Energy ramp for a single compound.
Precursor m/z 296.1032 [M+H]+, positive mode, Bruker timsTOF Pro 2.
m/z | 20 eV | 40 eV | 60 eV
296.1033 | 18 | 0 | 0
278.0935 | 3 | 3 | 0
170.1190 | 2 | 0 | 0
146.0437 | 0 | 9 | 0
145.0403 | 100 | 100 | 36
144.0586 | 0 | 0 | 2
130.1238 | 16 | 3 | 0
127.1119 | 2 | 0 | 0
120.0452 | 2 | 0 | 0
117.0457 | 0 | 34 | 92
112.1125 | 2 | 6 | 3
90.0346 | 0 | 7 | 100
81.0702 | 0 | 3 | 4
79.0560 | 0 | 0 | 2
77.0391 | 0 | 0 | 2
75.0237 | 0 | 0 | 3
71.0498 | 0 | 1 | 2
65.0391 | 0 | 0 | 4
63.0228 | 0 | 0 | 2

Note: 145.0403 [C8H5N2O+] is the top peak at low CE, replaced by 90.0346 [C6H4N+] once the energy is high.
{"fragments": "145.0403 C8H5N2O+, 117.0457 C7H5N2+, 90.0346 C6H4N+", "formula": "C16H13N3O3", "smiles": "COC(=O)c1ccc(NC(=O)c2cn3ccccc3n2)cc1", "name": "methyl 4-{imidazo[1,2-a]pyridine-2-amido}benzoate"}
